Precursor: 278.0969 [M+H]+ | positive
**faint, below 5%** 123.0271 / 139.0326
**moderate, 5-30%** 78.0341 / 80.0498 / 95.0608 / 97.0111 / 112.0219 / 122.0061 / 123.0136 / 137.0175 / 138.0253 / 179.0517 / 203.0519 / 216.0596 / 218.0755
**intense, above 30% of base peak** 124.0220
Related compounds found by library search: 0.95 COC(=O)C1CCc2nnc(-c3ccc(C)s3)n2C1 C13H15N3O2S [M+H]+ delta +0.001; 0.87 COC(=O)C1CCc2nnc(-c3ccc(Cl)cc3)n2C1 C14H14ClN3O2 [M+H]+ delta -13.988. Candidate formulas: C13H15N3O2S (+4.1 ppm), C7H17F2N3O4S (-4.2 ppm), C10H13F2N3O4 (+8.0 ppm), C10H16F5NS (-9.9 ppm); 33 CHNOPSFCl formulas within 10 ppm. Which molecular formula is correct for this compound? C13H15N3O2S. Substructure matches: ester; methoxy; thiophene. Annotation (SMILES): c1cc(C)sc1-c1nnc2n1CCC(C(=O)OC)C2. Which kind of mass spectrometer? Bruker timsTOF Pro 2. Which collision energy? 60 eV.
